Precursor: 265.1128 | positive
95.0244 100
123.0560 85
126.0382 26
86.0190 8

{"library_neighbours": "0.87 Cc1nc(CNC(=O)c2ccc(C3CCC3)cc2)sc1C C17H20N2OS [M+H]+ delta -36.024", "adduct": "[M+H]+", "formula": "C12H16N4OS", "groups": "amide; pyrazole; thiazole", "smiles": "CCn1cc(C(=O)NCc2nc(C)c(C)s2)cn1", "instrument": "Bruker timsTOF Pro 2", "collision_energy": "40 eV"}
